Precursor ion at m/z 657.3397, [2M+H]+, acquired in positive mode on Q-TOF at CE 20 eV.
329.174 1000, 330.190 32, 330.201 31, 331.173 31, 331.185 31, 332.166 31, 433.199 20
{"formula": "C16H20N6O2", "rdbe": "10"}
